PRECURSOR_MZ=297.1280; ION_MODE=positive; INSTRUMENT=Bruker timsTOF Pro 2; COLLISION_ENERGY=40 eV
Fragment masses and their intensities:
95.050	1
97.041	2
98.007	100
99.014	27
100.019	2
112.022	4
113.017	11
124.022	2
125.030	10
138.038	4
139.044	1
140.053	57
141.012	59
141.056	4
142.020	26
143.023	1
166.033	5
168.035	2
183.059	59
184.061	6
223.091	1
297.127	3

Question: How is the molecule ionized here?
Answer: [M+H]+
Question: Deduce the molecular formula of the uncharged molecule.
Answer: C14H20N2O3S
Question: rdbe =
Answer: 6
Question: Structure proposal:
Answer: O=C(NC1(CCO)CCOC1)c1cnc(CC2CC2)s1
